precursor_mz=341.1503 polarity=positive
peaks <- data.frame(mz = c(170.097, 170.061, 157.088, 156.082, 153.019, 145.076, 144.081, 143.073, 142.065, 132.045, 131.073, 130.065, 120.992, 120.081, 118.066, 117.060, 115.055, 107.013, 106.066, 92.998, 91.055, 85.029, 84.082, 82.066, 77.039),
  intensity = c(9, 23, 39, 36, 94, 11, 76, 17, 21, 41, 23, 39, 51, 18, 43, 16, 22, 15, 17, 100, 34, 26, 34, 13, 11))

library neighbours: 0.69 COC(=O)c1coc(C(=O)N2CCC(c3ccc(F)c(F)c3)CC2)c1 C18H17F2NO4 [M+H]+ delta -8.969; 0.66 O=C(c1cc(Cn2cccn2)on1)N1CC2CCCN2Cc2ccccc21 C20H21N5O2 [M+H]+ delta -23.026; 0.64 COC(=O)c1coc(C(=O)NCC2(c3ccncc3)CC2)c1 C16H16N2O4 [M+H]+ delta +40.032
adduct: [M+H]+
formula: C19H20N2O4
rdbe: 11
groups: ester; amide; methoxy; tertiary amine; benzene ring; pyrrolidine; furan
smiles: COC(=O)c1coc(C(=O)N2CC3CCCN3Cc3ccccc32)c1
instrument: Bruker timsTOF Pro 2
collision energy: 60 eV
ccs: 181.5
